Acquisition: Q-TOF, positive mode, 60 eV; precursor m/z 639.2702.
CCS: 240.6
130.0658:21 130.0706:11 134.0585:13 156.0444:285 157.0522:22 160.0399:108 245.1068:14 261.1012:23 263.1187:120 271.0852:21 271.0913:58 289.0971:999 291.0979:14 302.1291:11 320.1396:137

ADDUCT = [2M+H]+
NEUTRAL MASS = 319.1321
FORMULA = C19H17N3O2
FRAGMENTS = 320.1396 C19H18N3O2+, 289.0971 C18H13N2O2+, 263.1187 C17H15N2O+, 160.0399 C9H6NO2+, 156.0444 C10H6NO+
GROUPS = amide; benzene ring; pyridine
SMILES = CNC(=O)c1cccc(NC(=O)c2ccc3ncccc3c2)c1C
